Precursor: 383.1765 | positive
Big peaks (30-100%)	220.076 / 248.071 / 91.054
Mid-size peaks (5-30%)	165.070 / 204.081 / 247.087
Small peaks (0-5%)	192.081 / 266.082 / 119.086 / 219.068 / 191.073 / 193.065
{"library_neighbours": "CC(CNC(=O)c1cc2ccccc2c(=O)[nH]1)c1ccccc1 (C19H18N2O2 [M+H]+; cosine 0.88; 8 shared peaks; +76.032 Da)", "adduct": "[M+H]+", "formula": "C25H22N2O2", "diagnostic_ions": "91.054 = benzyl/tropylium", "class": "Organoheterocyclic compounds > Quinolines and derivatives", "groups": "amide; benzene ring; pyridine", "smiles": "c1ccc(-c2nc3ccccc3c(C(=O)NC(CC)c3ccccc3)c2O)cc1", "name": "3-hydroxy-2-phenyl-N-(1-phenylpropyl)quinoline-4-carboxamide", "instrument": "Orbitrap ID-X", "collision_energy": "NCE 60"}
